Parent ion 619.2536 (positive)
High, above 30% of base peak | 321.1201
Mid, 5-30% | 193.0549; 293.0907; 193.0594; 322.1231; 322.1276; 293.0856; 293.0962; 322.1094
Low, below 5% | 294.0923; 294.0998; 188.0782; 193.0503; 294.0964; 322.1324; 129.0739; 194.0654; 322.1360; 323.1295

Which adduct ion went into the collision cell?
[2M+Na]+
Neutral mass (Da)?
298.1317
Which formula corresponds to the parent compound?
C17H18N2O3
Give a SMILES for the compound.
Cc1cc(COCC(=O)N2C3CCC2c2ccccc23)no1
Which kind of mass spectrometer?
Bruker timsTOF Pro 2
Collision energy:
60 eV
Collision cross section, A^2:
247.3
